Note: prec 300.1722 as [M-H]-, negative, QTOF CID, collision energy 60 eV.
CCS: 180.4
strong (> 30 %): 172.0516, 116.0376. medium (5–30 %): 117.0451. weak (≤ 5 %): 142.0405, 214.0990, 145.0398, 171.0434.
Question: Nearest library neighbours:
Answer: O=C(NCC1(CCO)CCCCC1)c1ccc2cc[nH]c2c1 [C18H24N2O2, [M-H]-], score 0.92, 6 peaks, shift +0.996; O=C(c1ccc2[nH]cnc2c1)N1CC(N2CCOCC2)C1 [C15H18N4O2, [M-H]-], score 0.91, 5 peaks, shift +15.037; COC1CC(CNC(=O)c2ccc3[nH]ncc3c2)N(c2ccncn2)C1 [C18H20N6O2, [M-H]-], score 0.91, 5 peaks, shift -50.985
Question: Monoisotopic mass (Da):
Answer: 301.1790
Question: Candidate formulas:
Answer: C9H25ClFN7O (+0.5 ppm), C8H25FN7O2P (+1.1 ppm), C17H23N3O2 (+1.5 ppm), C14H24FN3O3 (-2.3 ppm), C11H25F2N3O4 (-6.1 ppm); 15 CHNOPSFCl formulas within 10 ppm
Question: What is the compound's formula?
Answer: C17H23N3O2
Question: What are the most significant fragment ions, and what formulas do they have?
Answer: 214.0990 C12H12N3O-, 172.0516 C9H6N3O-, 145.0398 C8H5N2O-, 142.0405 C8H4N3-, 117.0451 C7H5N2-, 116.0376 C7H4N2-
Question: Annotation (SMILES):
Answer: C(=O)(NCC(C)(C)C1CCOCC1)c1cnc2cc[nH]c2c1
